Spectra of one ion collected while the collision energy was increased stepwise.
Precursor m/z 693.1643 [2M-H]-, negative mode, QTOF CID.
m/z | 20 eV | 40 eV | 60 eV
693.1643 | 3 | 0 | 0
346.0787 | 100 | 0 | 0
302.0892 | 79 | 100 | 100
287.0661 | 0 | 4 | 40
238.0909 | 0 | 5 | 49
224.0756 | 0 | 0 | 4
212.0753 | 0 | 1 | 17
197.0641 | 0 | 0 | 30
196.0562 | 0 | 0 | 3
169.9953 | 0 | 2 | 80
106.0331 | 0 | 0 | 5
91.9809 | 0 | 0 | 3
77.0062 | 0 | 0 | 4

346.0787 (C14H20NO5S2-) is most intense at low collision energy but is overtaken by 302.0892 (C13H20NO3S2-) at high collision energy.
Fragments: 346.0787 C14H20NO5S2-, 302.0892 C13H20NO3S2-, 238.0909 C12H16NO2S-, 212.0753 C10H14NO2S-, 197.0641 C10H13O2S-, 169.9953 C3H8NO3S2-
Formula: C14H21NO5S2
Smiles: Cc1cc(C)c(S(=O)(=O)NCCS(C)=O)c(C)c1CC(=O)O
